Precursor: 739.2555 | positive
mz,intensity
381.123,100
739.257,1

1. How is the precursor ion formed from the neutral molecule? [2M+Na]+
2. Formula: C19H19FN2O4
3. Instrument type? Bruker timsTOF Pro 2
4. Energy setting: 20 eV
5. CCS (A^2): 270.5
